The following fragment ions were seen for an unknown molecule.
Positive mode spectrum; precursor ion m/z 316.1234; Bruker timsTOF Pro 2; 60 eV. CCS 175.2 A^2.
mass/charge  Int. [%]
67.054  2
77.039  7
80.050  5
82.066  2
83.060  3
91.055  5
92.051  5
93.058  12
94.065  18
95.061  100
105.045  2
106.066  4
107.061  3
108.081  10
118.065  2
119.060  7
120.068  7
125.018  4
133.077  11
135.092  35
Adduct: [M+H]+
Formula: C15H17N5OS
Smiles: Cn1cc(C2CCCN2Cc2nc(-c3ccsc3)no2)cn1
